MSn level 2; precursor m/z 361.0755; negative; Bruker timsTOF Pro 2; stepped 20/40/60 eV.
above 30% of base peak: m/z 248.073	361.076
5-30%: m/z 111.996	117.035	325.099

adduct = [M-H]-
candidate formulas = C21H15ClN2O2 (+1.6 ppm), C11H21ClF2N4OS2 (+4.0 ppm), C15H17ClF2N2O4 (-4.7 ppm); 132 CHNOPSFCl formulas within 10 ppm
formula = C21H15ClN2O2
groups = amide; benzene ring; pyridine; furan; aryl chloride
smiles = O=C(NC(c1ccccc1)c1cc2ccccc2o1)c1ccncc1Cl
